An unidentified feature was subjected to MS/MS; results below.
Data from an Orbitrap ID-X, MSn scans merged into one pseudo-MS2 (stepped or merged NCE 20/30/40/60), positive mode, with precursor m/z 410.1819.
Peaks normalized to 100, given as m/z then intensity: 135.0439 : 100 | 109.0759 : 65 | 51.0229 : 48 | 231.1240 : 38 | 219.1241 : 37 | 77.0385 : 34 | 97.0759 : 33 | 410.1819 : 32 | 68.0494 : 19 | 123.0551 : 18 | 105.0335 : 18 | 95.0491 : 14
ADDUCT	[M+H]+
NEUTRAL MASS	409.1750
PRECURSOR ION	C21H24N5O4+
FRAGMENTS	231.1240 C12H15N4O+, 135.0439 C8H7O2+, 109.0759 C6H9N2+
DIAGNOSTIC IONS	135.0439 = methylenedioxybenzyl or methoxybenzoyl; 77.0385 = phenyl
FORMULA	C21H23N5O4
RDBE	13
GROUPS	amide, benzene ring, pyrazole, pyrimidine
SMILES	Cc1cc(C)n(-c2nc(C)c(C)c(=O)n2CC(=O)NCc2ccc3c(c2)OCO3)n1
